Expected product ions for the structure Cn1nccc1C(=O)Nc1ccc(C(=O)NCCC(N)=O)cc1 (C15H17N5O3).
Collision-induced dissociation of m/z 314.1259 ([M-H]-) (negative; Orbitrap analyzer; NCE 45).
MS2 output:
Dominant [> 30 %]:
161.0348 81.0452 54.0343 41.9980
Intermediate [5–30 %]:
243.0881 58.0293
Minor [≤ 5 %]:
255.0885
